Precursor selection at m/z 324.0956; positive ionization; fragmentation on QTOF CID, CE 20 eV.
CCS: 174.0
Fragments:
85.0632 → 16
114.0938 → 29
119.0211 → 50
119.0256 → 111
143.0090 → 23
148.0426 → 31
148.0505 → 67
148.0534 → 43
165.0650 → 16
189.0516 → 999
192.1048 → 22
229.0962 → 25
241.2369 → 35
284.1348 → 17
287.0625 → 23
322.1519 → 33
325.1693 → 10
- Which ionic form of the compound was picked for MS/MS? [M+H]+
- Monoisotopic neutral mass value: 323.0882
- formula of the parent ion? C15H13F3N3O2+
- What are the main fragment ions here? 148.0505 C7H6N3O+
- From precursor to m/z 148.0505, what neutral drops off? C8H7F3O
- Formula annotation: C15H12F3N3O2
- RDB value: 10
- Deduced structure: N#Cc1c[nH]c(C(=O)NCc2ccc(OCC(F)(F)F)cc2)c1
- Putative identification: 4-cyano-N-{[4-(2,2,2-trifluoroethoxy)phenyl]methyl}-1H-pyrrole-2-carboxamide
